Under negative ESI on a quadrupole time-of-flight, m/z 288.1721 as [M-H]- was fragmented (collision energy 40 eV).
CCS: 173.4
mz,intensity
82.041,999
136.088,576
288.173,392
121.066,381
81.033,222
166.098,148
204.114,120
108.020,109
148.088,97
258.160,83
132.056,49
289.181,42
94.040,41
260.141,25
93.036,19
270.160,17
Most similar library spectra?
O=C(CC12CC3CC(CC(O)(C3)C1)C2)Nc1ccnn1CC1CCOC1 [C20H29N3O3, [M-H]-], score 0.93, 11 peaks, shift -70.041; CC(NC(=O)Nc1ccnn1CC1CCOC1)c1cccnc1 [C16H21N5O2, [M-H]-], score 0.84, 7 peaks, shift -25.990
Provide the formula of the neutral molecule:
C16H23N3O2
What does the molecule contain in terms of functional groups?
amide, pyrazole
Structural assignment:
O=C(CC1=CCCCC1)Nc1ccnn1CC1CCOC1
